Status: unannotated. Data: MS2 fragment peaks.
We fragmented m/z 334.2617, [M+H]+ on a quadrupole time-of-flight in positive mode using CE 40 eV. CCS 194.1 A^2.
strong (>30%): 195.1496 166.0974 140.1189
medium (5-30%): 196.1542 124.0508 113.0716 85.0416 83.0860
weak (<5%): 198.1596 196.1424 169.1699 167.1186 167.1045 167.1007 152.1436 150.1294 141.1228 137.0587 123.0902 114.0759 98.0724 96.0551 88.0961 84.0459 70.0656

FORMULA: C18H31N5O
GROUPS: tertiary amine, urea, pyrrolidine, pyrazole
SMILES: N(C(=O)Nc1cc(CCC)nn1C)C1CCN(CC2CCCC2)C1
NAME: 1-[1-(cyclopentylmethyl)pyrrolidin-3-yl]-3-(1-methyl-3-propyl-1H-pyrazol-5-yl)urea
